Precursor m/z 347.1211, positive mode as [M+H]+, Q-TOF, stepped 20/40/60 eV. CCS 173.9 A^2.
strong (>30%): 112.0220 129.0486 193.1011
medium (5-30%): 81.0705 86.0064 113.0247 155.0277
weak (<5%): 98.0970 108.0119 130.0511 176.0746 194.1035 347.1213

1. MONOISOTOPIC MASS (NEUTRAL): 346.1133
2. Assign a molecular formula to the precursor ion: C13H23N4O3S2+
3. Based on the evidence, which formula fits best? C13H22N4O3S2
4. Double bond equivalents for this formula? 5
5. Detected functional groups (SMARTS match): sulfonamide; urea; thiazole
6. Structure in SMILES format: CC(NC(=O)NC1CCCCC1NS(C)(=O)=O)c1nccs1
